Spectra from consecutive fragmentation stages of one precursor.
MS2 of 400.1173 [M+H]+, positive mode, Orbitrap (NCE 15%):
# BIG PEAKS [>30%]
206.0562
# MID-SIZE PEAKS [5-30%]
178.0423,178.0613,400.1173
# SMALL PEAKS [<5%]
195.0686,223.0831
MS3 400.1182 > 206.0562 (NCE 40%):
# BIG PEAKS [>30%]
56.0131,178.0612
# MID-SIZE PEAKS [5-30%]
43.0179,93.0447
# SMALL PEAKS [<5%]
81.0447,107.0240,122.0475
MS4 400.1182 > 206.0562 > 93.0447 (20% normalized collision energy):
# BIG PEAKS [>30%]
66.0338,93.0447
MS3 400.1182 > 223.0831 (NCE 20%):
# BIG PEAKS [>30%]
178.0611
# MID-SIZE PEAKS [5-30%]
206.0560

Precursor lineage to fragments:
C19H19ClN5O3+ -(C10H11ClN2)-> C9H8N3O3+
C19H19ClN5O3+ -(C10H8ClN)-> C9H11N4O3+
Neutral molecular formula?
C19H18ClN5O3
Which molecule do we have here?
N-[2-(5-CHLORO-1H-INDOL-3-YL)ETHYL]-2-{3,4-DIMETHYL-7-OXO-6H,7H-[1,2]OXAZOLO[3,4-D]PYRIDAZIN-6-YL}ACETAMIDE
Enter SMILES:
Cc1nn(CC(=O)NCCc2c[nH]c3ccc(Cl)cc23)c(=O)c2noc(C)c12
